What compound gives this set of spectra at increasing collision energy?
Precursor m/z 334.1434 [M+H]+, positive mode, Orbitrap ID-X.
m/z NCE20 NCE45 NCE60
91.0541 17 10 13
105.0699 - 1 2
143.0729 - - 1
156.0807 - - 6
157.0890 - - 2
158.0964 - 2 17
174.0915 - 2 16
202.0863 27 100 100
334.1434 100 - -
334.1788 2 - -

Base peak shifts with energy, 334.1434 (C21H20NO3+) first, then 202.0863 (C12H12NO2+) at the top of the ramp.
Fragments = 202.0863 C12H12NO2+, 174.0915 C11H12NO+, 158.0964 C11H12N+, 91.0541 C7H7+
Formula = C21H19NO3
Smiles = O(C(=O)c1cc(C)nc2ccc(C)cc12)C(C)C(=O)c1ccccc1
